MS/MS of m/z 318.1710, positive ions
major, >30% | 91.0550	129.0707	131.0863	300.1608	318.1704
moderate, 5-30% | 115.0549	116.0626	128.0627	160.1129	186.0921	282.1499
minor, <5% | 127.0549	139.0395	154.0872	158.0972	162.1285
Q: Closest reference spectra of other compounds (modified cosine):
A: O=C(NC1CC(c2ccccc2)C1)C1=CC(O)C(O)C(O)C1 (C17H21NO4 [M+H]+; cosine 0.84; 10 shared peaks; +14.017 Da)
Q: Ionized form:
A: [M+H]+
Q: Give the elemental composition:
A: C18H23NO4
Q: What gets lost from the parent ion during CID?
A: H2O (water) to 300.1608, H4O2 (two waters) to 282.1499
Q: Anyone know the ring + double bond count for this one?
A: 8
Q: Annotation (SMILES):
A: c12ccccc1CCC2CN(C)C(=O)C1=CC(O)C(O)C(O)C1
Q: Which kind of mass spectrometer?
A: Bruker timsTOF Pro 2
Q: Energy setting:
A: 20/40/60 eV combined
Q: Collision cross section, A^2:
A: 170.2
